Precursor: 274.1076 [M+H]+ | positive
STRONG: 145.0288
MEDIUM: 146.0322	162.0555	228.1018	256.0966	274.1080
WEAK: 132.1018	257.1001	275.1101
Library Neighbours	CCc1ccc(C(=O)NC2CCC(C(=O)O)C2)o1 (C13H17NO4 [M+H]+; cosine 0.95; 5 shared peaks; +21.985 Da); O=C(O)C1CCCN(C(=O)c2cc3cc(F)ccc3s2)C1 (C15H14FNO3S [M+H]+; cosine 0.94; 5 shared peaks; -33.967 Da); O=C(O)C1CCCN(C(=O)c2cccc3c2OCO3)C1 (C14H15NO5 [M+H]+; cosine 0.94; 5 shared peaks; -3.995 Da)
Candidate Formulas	C7H17ClFN5O3 (-0.3 ppm), C15H15NO4 (+0.8 ppm), C8H21ClN3O3P (-2.1 ppm), C10H18F3NO2S (-2.6 ppm), C13H20FNS2 (-6.6 ppm); 25 CHNOPSFCl formulas within 10 ppm
Formula	C15H15NO4
Precursor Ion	C15H16NO4+
Smiles	O=C(NC1CCC(C(=O)O)C1)c1cc2ccccc2o1
Instrument	Bruker timsTOF Pro 2
Collision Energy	20 eV
Ccs	161.4
